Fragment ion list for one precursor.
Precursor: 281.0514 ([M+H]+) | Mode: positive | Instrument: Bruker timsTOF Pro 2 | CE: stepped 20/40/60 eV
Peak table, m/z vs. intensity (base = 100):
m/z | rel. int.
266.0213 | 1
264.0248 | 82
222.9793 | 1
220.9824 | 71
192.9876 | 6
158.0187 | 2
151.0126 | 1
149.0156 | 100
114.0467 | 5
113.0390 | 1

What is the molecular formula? C13H13ClN2OS. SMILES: c1(-c2ccc(C(=O)NCCN)s2)ccc(Cl)cc1.
